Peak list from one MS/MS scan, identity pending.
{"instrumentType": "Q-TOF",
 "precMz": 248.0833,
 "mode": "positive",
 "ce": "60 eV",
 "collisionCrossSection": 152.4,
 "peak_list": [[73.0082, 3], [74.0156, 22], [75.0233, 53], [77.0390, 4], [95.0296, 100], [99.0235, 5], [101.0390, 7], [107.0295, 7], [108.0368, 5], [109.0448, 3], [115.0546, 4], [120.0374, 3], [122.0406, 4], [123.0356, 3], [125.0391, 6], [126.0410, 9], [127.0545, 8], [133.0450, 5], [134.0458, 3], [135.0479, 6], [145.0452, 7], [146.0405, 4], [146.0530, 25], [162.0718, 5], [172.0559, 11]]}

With [M+H]+ as the ion type, we get M = 248.0833 - 1.0073 = 247.0760.
The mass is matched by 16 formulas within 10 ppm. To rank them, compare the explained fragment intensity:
C12H10FN3O2 +1.3 ppm, 96%
C9H11F2N3O3 -3.3 ppm, 83%
C10H15FNO3P -5.4 ppm, 76%
C7H11ClFN7 +4.8 ppm, 74%
Formula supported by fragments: C12H10FN3O2, +1.3 ppm, RDBE 9.
Annotated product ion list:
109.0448 C7H6F+, loss of C5H5N3O2; fluorobenzyl
95.0296 C6H4F+, loss of C6H7N3O2
77.0390 C6H5+, loss of C6H6FN3O2; phenyl
75.0233 C6H3+, loss of C6H8FN3O2
Substructure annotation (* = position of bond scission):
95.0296 *c1cccc(F)c1
77.0390 *c1cccc(*)c1
75.0233 *c1cccc(*)c1
These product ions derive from O=C(O)c1nnn(-c2cccc(F)c2)c1C1CC1, molecular formula C12H10FN3O2.
